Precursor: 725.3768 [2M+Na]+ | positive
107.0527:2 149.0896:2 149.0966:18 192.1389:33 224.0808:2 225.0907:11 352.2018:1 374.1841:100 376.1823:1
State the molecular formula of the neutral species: C21H25N3O2
Major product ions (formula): 374.1841 C21H25N3NaO2+; 192.1389 C12H18NO+; 149.0966 C10H13O+
What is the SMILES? Cc1ccc(-c2noc(CN(C)Cc3cccc(OC(C)C)c3)n2)cc1
Instrument: Bruker timsTOF Pro 2
Energy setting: 20/40/60 eV combined
CCS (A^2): 257.5
